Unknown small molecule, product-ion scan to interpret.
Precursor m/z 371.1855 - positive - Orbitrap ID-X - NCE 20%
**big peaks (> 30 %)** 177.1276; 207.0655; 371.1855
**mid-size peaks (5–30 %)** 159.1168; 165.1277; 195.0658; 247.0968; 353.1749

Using [M+H-H2O]+, the arithmetic 371.1855 + 17.0033 gives 388.1888 Da for M.
44 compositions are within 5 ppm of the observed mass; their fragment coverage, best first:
C22H28O6 +0.5 ppm, 100%
C20H30F2O3S +1.1 ppm, 100%
C15H28N6O4S -1.3 ppm, 100%
C17H29ClN4O4 +2.7 ppm, 100%
C16H29N4O5P +3.2 ppm, 100%
Rather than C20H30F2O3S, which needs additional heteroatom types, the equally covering C22H28O6 is selected (+0.5 ppm, RDBE 9).
With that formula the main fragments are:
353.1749 C22H25O4+, loss of water (H2O)
247.0968 C14H15O4+, loss of C8H12O
207.0655 C11H11O4+, loss of C11H16O
195.0658 C10H11O4+, loss of C12H16O
177.1276 C12H17O+, loss of C10H10O4
165.1277 C11H17O+, loss of C11H10O4
159.1168 C12H15+, loss of C10H12O5
Observed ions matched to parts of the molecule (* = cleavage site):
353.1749 *C(=O)CCC(C)=CCCC(C)=CCc1c(*)c2c(c(C)c1OC)COC2=O
247.0968 *C(C)=CCc1c(O)c2c(c(C)c1OC)COC2=O
207.0655 *Cc1c(O)c2c(c(C)c1OC)COC2=O
195.0658 *c1c(O)c2c(c(C)c1OC)COC2=O
Confirmed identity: Mycophenolic acid IV, C22H28O6, COc1c(C)c2c(c(O)c1CC=C(C)CCC=C(C)CCC(=O)O)C(=O)OC2
How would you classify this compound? Lipids and lipid-like molecules > Prenol lipids > Terpene lactones
